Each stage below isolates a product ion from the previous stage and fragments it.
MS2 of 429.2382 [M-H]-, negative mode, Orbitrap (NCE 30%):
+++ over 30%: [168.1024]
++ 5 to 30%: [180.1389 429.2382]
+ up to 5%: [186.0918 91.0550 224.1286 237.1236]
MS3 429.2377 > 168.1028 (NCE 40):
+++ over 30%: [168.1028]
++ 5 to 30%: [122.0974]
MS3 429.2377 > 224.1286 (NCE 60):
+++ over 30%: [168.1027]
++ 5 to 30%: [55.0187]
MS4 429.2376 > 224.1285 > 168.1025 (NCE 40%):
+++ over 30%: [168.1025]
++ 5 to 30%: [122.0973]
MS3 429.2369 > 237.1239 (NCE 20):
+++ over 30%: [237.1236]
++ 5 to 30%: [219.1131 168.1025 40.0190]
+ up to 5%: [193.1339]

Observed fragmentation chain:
C24H33N2O5- -(C15H19NO3)-> C9H14NO2-
C24H33N2O5- -(C12H15NO2)-> C12H18NO3- -(C3H4O)-> C9H14NO2-
C24H33N2O5- -(C12H16O2)-> C12H17N2O3-
Molecular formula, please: C24H34N2O5. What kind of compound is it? Organic acids and derivatives > Carboxylic acids and derivatives > Amino acids, peptides, and analogues. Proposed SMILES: CCOC(=O)C(CCc1ccccc1)NC(C)C(=O)N1C(C(=O)O)CC2CCCCC21. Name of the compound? trandolapril.
